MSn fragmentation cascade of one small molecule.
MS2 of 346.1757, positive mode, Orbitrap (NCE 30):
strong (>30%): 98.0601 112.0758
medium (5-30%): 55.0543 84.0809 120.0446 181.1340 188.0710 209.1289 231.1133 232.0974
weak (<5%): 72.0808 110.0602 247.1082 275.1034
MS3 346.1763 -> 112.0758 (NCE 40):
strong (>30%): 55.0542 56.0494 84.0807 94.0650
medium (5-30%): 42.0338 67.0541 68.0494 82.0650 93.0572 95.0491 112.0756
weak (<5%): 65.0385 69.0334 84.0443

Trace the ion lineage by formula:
C18H24N3O4+ -(C12H14N2O3)-> C6H10NO+
1. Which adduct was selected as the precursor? [M+H]+
2. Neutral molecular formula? C18H23N3O4
3. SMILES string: O=C(O)c1ccc(NC(=O)C2CCN(C(=O)N3CCCC3)CC2)cc1
